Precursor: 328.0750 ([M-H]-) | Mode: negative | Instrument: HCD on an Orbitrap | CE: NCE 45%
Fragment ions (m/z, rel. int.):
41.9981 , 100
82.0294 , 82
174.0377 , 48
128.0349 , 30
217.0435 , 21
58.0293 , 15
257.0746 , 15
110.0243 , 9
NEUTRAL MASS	329.0834
FORMULA	C16H15N3O3S
FRAGMENTS	217.0435 C11H9N2OS-; 174.0377 C10H8NS-; 82.0294 C4H4NO-; 58.0293 C2H4NO-; 41.9981 CNO-
DIAGNOSTIC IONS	41.9981 = cyanate
SMILES	O=C(NC1CCC(=O)NC1=O)c1cccc(-c2nc(C)cs2)c1
